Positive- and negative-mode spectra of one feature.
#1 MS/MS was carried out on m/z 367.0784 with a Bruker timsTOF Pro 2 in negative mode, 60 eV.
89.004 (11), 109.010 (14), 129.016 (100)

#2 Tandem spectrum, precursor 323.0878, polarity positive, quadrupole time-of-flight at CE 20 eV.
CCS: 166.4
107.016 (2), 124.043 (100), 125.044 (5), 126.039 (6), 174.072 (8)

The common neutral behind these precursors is 322.0802 from 367.0784 as [M+HCOO]-, 322.0805 from 323.0878 as [M+H]+.
formula	C12H16F2N2O4S
fragments	from the [M+H]+ precursor, 174.072 C8H10F2NO+, 124.043 C3H10NO2S+
smiles	CS(=O)(=O)CCNC(=O)NCCOc1ccc(F)cc1F
